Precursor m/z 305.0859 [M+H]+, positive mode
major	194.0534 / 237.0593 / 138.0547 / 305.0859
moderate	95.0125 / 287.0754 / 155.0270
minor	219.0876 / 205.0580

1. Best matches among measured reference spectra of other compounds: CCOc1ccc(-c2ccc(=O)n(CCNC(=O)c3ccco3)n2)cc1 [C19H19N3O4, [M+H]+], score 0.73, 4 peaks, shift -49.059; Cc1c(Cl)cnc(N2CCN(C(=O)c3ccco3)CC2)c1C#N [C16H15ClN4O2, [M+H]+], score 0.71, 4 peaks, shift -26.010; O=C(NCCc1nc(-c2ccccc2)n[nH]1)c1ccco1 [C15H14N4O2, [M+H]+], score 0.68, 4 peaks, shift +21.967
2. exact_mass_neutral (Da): 304.0783
3. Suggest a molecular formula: C11H11F3N4O3
4. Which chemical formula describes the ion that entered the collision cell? C11H12F3N4O3+
5. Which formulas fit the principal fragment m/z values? 287.0754 C11H10F3N4O2+; 237.0593 C7H8F3N4O2+; 194.0534 C6H7F3N3O+; 138.0547 C7H8NO2+; 95.0125 C5H3O2+
6. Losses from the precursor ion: H2O (water) to 287.0754
7. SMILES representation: Cn1c(C(F)(F)F)nn(CCNC(=O)c2ccco2)c1=O
8. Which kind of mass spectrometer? Orbitrap ID-X
9. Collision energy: NCE 20%
